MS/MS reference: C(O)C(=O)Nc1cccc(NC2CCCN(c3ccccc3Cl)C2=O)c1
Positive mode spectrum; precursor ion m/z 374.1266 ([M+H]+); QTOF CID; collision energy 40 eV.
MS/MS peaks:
108.068 5
130.066 7
135.054 3
138.011 5
144.082 12
145.089 6
159.091 5
161.107 15
166.074 7
171.092 3
173.107 19
180.058 53
183.091 4
201.102 10
203.082 4
219.114 100
Collision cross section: 187.4
